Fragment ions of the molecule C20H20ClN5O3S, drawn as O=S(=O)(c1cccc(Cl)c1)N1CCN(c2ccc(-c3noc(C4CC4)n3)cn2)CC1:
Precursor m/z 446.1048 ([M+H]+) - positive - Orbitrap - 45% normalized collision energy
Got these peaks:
203.0925   1000 [C10H11N4O+]
202.0847   239
215.0926   140 [C11H11N4O+]
229.1083   84 [C12H13N4O+]
69.0333   71
216.1004   68
227.0927   43 [C12H11N4O+]
241.1083   35 [C13H13N4O+]
446.1038   30 [C20H21ClN5O3S+]
188.0817   27 [C10H10N3O+]
